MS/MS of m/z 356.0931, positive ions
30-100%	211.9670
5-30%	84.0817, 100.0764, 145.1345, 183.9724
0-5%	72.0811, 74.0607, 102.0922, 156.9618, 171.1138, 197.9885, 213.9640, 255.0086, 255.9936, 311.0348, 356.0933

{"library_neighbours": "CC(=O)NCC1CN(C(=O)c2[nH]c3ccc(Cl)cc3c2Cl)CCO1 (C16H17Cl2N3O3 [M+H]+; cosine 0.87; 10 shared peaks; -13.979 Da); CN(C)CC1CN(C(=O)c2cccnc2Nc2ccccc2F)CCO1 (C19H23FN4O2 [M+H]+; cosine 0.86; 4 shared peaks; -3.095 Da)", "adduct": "[M+H]+", "candidate_formulas": "C7H21Cl2FN7O2P (+0.8 ppm), C16H19Cl2N3O2 (+1.1 ppm), C17H19F2NOS2 (-5.0 ppm); 111 CHNOPSFCl formulas within 10 ppm", "formula": "C16H19Cl2N3O2", "fragments": "211.9670 C9H4Cl2NO+, 183.9724 C8H4Cl2N+, 171.1138 C8H15N2O2+, 145.1345 C7H17N2O+, 100.0764 C5H10NO+, 84.0817 C5H10N+", "smiles": "CN(C)CC1CN(C(=O)c2[nH]c3ccc(Cl)cc3c2Cl)CCO1", "instrument": "Bruker timsTOF Pro 2", "collision_energy": "40 eV", "ccs": "181.8"}
